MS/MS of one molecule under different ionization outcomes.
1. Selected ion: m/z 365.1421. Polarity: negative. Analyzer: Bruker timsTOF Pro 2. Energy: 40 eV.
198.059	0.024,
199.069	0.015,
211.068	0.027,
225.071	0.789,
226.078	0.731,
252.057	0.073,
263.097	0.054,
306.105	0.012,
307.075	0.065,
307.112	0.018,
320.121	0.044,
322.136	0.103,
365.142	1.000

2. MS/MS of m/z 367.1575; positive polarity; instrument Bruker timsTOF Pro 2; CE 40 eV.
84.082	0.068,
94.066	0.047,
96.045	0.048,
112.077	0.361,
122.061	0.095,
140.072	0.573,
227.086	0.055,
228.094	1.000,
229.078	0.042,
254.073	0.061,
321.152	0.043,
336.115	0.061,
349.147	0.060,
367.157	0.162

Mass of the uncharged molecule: 366.1494 from 365.1421 as [M-H]-, 366.1502 from 367.1575 as [M+H]+.
1. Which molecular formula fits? C20H19FN4O2
2. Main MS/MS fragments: from the [M+H]+ precursor, 336.115 C19H15FN3O2+; 228.094 C13H11FN3+; 140.072 C7H10NO2+; 112.077 C6H10NO+; 84.082 C5H10N+
3. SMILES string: CN1CCC(C(=O)Nc2ccc(-c3nc4cc(F)ccc4[nH]3)cc2)CC1=O
